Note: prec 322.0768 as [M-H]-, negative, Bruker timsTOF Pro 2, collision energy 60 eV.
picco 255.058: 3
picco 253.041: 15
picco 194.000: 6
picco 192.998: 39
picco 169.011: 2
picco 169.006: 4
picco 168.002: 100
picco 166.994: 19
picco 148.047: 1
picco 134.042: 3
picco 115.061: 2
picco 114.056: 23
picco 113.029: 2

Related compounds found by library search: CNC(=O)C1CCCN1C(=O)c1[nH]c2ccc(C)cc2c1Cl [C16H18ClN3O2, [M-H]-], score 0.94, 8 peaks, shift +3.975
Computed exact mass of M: 323.0837
Which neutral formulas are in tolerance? C15H15ClFN3O2 (+1.2 ppm), C12H16ClF2N3O3 (-2.3 ppm), C10H16Cl2FN7 (+3.9 ppm), C11H13F4N5S (+4.0 ppm), C16H18FNOS2 (+8.3 ppm); 63 CHNOPSFCl formulas within 10 ppm
Which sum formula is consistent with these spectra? C15H15ClFN3O2
2D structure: CNC(=O)C1CCCN1C(=O)c1[nH]c2ccc(F)cc2c1Cl
